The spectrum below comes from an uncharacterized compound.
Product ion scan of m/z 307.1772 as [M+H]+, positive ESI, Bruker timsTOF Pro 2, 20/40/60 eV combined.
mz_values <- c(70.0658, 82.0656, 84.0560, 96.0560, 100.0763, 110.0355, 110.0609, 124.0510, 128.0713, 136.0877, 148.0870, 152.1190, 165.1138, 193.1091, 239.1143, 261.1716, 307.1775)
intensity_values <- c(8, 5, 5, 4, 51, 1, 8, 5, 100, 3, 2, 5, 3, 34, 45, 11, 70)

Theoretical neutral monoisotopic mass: 306.1692. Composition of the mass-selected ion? C15H23N4O3+. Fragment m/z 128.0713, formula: C6H10NO2+. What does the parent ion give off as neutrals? CH2O2 (formic acid (or H2O + CO)) to 261.1716. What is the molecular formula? C15H22N4O3. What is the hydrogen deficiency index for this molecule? 7. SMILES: O=C(CN1CCCC1C(=O)O)Nc1ccnn1C1CCCC1.
